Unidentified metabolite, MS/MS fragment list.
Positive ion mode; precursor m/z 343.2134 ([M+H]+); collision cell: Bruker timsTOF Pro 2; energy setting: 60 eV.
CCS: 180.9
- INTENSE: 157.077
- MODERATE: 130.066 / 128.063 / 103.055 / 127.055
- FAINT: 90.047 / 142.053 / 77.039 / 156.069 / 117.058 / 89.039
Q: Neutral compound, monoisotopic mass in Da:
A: 342.2056
Q: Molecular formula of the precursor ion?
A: C19H27N4O2+
Q: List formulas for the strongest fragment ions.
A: 157.077 C10H9N2+, 130.066 C9H8N+, 128.063 C10H8+, 127.055 C10H7+, 103.055 C8H7+
Q: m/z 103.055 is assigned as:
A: C8H7+
Q: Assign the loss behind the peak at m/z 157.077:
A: C9H18N2O2
Q: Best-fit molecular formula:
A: C19H26N4O2
Q: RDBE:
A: 9
Q: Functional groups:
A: carboxylic acid; tertiary amine; benzene ring; pyrazole
Q: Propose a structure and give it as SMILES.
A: CN(CC(=O)O)C1CCCN(Cc2ccc(-n3cccn3)cc2)CC1
